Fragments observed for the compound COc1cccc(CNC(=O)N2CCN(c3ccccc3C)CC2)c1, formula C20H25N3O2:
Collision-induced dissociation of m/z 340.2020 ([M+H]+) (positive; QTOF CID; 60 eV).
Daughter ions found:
# tall, 30-100%
91.0543,118.0656,119.0734,134.0970
# medium, 5-30%
117.0574,121.0651,132.0809,177.1395
Collision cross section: 178.3
